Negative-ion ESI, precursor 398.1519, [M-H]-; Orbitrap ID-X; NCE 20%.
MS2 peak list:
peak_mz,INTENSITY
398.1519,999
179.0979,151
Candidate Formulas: C21H22FN3O4 (-0.6 ppm), C15H31FN3O2PS2 (+3.1 ppm), C14H19F2N9O3 (+3.2 ppm), C12H21F4N9S (+3.8 ppm), C19H27FNO5P (-4.8 ppm); 61 CHNOPSFCl formulas within 5 ppm
Formula: C21H22FN3O4
Precursor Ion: C21H21FN3O4-
Rdbe: 12
Smiles: c1cc(N2CCN(C(=O)C(=O)Nc3ccc4c(c3)OC(C)(C)O4)CC2)ccc1F
